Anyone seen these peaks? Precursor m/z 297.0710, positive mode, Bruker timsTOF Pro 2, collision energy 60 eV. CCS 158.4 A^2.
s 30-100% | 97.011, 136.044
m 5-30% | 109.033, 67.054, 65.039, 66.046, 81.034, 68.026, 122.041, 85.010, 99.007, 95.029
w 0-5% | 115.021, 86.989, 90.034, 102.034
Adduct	[M+H]+
Neutral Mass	296.0631
Formula	C13H13FN2O3S
Rdbe	8
Groups	benzene ring, aryl fluoride
Smiles	c1ccc(F)c(-c2noc(CC3CCCS3(=O)=O)n2)c1
